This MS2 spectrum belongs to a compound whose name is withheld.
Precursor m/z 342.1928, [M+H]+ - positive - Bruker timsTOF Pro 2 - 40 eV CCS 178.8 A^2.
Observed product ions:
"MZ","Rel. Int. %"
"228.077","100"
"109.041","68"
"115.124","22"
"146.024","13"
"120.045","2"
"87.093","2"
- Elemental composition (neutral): C18H23N5O2
- Can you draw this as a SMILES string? Cc1cc(C(=O)Nc2ccccc2C(=O)N2CCCN(C)CC2)[nH]n1
